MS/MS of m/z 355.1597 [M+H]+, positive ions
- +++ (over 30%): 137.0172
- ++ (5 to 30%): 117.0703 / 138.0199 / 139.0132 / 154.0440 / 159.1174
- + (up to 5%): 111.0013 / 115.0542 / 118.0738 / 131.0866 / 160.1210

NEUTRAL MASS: 354.1514
FORMULA: C19H22N4OS
FRAGMENTS: 159.1174 C12H15+, 137.0172 C6H5N2S+, 117.0703 C9H9+
SMILES: c1cn2cc(CNC(=O)NC3CCC(C)(C)c4ccccc43)nc2s1
INSTRUMENT: Bruker timsTOF Pro 2
COLLISION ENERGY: 40 eV
CCS: 190.4
